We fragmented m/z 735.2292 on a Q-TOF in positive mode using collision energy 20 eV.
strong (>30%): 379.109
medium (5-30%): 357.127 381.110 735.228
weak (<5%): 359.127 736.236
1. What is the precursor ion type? [2M+Na]+
2. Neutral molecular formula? C19H20N2O3S
